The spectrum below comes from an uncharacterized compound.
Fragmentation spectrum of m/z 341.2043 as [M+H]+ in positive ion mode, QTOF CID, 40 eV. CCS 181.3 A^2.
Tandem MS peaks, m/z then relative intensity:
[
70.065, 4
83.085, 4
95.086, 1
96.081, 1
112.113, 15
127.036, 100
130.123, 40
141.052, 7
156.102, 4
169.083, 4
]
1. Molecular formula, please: C18H26F2N2O2
2. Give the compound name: N-[1-(2,4-difluorophenyl)-2-methylpropyl]-4-(hydroxymethyl)-4-methylpiperidine-1-carboxamide
3. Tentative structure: CC(C)C(NC(=O)N1CCC(C)(CO)CC1)c1ccc(F)cc1F
